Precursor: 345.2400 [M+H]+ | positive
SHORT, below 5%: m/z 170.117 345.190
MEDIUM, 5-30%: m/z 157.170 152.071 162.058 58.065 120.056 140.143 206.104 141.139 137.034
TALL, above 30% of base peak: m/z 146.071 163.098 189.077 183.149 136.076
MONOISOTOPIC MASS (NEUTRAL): 344.2325. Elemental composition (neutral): C18H28N6O. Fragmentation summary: 189.077 C9H9N4O+; 163.098 C8H11N4+; 146.071 C8H8N3+. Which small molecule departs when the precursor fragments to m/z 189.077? C9H20N2. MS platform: Orbitrap ID-X. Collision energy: NCE 30.
